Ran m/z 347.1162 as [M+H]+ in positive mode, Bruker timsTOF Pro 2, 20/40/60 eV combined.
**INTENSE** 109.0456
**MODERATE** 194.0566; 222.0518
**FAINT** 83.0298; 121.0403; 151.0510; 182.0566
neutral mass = 346.1077
fragments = 222.0518 C9H8N3O4+, 109.0456 C7H6F+
formula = C16H15FN4O4
groups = amide, alcohol, nitrile, benzene ring, pyrimidine, aryl fluoride
smiles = N#Cc1cn(CCO)c(=O)n(CC(=O)NCc2ccc(F)cc2)c1=O
